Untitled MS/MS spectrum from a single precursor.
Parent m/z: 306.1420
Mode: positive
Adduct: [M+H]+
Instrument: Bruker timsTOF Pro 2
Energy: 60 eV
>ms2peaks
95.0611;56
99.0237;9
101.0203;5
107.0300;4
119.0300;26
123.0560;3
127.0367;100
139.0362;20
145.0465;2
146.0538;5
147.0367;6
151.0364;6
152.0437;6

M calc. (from [M+H]+): 306.1420 - 1.0073 = 305.1347 Da
Within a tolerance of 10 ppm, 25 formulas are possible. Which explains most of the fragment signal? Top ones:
C11H15N9O2 -0.5 ppm, 83%
C13H18F3N3O2 -1.3 ppm, 81%
C16H17F2N3O +2.5 ppm, 100%
C9H14F3N9 +7.5 ppm, 92%
C13H21F2N3OS -8.6 ppm, 81%
The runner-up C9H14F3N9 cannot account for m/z 123.0560, which C16H17F2N3O explains as C6H7N2O+.
The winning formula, C16H17F2N3O, shows a +2.5 ppm deviation and RDBE 9.
Which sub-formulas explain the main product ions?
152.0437 C9H6F2+, loss of C7H12N3O
151.0364 C9H5F2+, loss of C7H13N3O
139.0362 C8H5F2+, loss of C8H13N3O
127.0367 C7H5F2+, loss of C9H13N3O
Annotation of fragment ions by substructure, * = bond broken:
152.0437 *C1(c2ccc(F)cc2F)CC1
151.0364 *C1(c2ccc(F)cc2F)CC1
These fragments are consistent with N-{[1-(2,4-difluorophenyl)cyclopropyl]methyl}-2-(5-methyl-1H-pyrazol-3-yl)acetamide, C16H17F2N3O (Cc1cc(CC(=O)NCC2(c3ccc(F)cc3F)CC2)n[nH]1).
